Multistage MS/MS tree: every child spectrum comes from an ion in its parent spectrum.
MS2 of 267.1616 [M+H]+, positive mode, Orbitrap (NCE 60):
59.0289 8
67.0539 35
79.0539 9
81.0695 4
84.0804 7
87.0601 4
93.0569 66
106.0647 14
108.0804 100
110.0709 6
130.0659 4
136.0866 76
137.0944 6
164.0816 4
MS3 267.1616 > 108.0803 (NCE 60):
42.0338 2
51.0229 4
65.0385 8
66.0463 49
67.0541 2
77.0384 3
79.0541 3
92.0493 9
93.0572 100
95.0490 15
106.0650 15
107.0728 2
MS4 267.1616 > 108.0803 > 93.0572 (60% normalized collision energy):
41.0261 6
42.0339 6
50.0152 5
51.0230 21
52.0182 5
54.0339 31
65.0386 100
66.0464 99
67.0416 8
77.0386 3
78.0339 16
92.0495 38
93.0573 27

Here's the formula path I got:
C13H20FN4O+ -(C6H10FN3O)-> C7H10N+ -(CH3)-> C6H7N+
FORMULA	C13H19FN4O
SMILES	Cn1nnc2c1CC(C(=O)N1CCCC1CF)CC2
